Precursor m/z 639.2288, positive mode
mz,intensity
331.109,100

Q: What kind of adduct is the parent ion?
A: [2M+Na]+
Q: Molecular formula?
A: C15H20N2O3S
Q: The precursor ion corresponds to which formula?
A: C30H40N4NaO6S2+
Q: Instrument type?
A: Bruker timsTOF Pro 2
Q: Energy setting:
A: 20 eV
Q: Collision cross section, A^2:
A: 258.0
